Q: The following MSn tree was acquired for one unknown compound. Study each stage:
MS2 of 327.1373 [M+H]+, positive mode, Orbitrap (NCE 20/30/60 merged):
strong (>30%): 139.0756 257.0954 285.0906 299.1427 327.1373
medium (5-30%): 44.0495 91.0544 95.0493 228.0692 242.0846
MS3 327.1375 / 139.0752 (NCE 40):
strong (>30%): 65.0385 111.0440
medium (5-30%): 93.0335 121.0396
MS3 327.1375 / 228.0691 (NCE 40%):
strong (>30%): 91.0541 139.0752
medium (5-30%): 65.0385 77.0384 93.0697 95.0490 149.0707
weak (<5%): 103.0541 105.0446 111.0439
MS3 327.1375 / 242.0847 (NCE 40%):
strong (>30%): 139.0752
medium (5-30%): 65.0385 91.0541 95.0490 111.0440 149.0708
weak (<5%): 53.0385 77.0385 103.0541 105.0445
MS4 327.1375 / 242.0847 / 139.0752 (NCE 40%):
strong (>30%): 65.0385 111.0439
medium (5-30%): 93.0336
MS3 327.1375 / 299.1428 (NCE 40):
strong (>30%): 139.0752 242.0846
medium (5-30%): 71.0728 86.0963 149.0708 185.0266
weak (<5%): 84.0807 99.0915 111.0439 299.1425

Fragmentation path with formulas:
C15H23N2O4S+, minus C5H9NO gives C10H14NO3S+
C15H23N2O4S+, minus C4H7NO gives C11H16NO3S+
C15H23N2O4S+, minus CO gives C14H23N2O3S+
{"formula": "C15H22N2O4S", "smiles": "CCOc1cccc(S(=O)(=O)N2CCN(C(C)C)C(=O)C2)c1"}
